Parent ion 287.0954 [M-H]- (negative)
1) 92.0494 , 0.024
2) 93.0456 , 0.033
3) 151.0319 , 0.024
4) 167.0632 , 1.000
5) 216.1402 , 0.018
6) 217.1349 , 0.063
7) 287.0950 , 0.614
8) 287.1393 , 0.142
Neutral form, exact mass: 288.1029. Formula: C16H17ClN2O. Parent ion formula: C16H16ClN2O-. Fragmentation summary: 167.0632 C10H12Cl-; 93.0456 C5H5N2-. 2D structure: CC(C)C(C(=O)Nc1ccncc1)c1ccc(Cl)cc1. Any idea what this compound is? 2-(4-chlorophenyl)-3-methyl-N-(pyridin-4-yl)butanamide. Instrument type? Bruker timsTOF Pro 2. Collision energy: stepped 20/40/60 eV. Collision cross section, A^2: 191.2.
